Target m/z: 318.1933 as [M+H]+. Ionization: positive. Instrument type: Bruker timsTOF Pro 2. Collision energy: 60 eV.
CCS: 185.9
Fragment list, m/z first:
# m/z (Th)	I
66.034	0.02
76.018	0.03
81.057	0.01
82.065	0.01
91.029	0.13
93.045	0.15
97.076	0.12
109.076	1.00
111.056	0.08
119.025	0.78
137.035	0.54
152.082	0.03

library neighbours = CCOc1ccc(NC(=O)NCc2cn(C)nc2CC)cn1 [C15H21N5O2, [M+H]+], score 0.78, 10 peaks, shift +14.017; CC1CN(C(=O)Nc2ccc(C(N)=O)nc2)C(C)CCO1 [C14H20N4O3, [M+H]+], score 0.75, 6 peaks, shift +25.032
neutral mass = 317.1852
formula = C16H23N5O2
precursor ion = C16H24N5O2+
fragments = 137.035 C6H5N2O2+, 119.025 C6H3N2O+, 109.076 C6H9N2+
groups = urea, pyridine, pyrazole
smiles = Cc1c(CNC(=O)Nc2ccc(OCC(C)C)nc2)cnn1C
